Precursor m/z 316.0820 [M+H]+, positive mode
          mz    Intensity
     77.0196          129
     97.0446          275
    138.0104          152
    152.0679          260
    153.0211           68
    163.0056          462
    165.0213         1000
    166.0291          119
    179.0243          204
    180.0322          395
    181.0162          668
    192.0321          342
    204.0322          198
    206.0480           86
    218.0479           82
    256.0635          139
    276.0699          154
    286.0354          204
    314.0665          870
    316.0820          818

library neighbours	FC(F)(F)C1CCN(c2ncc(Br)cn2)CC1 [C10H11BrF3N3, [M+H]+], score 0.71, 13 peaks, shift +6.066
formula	C14H13ClF3N3
precursor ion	C14H14ClF3N3+
fragments	180.0322 C8H7ClN3+, 165.0213 C8H6ClN2+, 163.0056 C8H4ClN2+
smiles	FC(F)(F)C1CCN(c2cnc3cc(Cl)ccc3n2)CC1
instrument	Orbitrap ID-X
collision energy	60% (normalized)
